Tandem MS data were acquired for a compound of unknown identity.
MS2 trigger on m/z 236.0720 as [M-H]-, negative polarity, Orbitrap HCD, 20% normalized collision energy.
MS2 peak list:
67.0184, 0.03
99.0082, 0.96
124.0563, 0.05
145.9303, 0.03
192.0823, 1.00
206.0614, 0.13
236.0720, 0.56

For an [M-H]- ion, the uncharged species has mass 236.0720 + 1.0073 = 237.0793 Da.
We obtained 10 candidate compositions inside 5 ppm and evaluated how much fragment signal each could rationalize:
C10H14F3NS -2.7 ppm, 46%
C12H12FNO3 -3.6 ppm, 98%
C7H15N3O4S +4.0 ppm, 47%
Fragments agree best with C12H12FNO3, which has 7 rings plus double bonds and a -3.6 ppm error.
How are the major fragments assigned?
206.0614 C11H9FNO2-, loss of formaldehyde (CH2O)
192.0823 C11H11FNO-, loss of carbon dioxide (CO2)
124.0563 C7H7FN-, loss of C5H4O3
99.0082 C4H3O3-, loss of C8H8FN
67.0184 C4H3O-, loss of C8H8FNO2
Cleavage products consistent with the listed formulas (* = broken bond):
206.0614 *C(=O)C1CC(=O)N(c2ccc(*)c(F)c2)C1
192.0823 *C1CC(=O)N(c2ccc(C)c(F)c2)C1
124.0563 *N(*)c1ccc(C)c(F)c1
99.0082 *C(=O)CC(*)C(=O)O
These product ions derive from Cc1ccc(N2CC(C(=O)O)CC2=O)cc1F, molecular formula C12H12FNO3.
